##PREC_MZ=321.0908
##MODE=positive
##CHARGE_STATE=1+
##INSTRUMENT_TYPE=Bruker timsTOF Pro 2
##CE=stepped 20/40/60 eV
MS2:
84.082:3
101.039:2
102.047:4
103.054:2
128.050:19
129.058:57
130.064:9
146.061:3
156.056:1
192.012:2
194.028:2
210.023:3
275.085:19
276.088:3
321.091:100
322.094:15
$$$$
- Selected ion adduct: [M+H]+
- Assigned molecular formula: C15H16N2O4S
- Key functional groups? carboxylic acid; sulfonamide; benzene ring; pyridine; piperidine
- Structure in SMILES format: O=C(O)C1CCCCN1S(=O)(=O)c1cccc2ccncc12
- Name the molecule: 1-(isoquinoline-8-sulfonyl)piperidine-2-carboxylic acid
